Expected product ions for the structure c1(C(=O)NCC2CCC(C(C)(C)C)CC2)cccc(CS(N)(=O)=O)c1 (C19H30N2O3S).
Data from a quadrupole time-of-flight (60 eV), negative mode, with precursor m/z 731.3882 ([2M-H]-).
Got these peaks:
# Product m/z	Rel. Int. (%)
78.9727	4
301.2271	4
347.1797	16
365.1905	100
Collision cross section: 275.2
